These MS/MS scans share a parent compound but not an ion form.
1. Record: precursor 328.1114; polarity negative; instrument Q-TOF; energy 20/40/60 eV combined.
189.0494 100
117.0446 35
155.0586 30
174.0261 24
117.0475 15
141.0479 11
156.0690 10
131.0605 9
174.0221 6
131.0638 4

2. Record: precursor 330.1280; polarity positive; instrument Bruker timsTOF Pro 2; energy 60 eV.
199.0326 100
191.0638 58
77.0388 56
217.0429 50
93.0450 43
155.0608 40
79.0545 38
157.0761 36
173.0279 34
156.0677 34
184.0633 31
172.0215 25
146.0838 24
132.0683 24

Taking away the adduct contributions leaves 329.1187 from 328.1114 as [M-H]-; 329.1207 from 330.1280 as [M+H]+.
{"formula": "C17H19N3O2S", "fragments": "from the [M+H]+ precursor, 217.0429 C11H9N2OS+; 199.0326 C11H7N2S+; 191.0638 C10H11N2S+; 93.0450 C5H5N2+; 77.0388 C6H5+", "smiles": "Cc1cc(-c2ncccc2NC(=O)NC2C=CC(CO)C2)cs1"}
